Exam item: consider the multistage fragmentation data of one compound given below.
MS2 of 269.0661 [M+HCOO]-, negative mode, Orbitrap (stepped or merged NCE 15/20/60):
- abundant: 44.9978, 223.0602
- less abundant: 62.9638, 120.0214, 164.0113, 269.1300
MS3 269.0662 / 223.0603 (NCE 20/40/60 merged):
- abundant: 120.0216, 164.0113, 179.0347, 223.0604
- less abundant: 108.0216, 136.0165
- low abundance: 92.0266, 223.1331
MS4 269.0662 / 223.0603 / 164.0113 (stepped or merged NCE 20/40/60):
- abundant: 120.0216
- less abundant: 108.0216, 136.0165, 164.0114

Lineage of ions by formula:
C12H13O7-, minus CH2O2 gives C11H11O5-, minus C3H7O gives C8H4O4-
Q: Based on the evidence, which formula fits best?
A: C11H12O5
Q: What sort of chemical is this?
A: Organoheterocyclic compounds > Benzopyrans > 2-benzopyrans
Q: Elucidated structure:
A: C1(C)OC(=O)c2c(O)cc(OC)cc2C1O
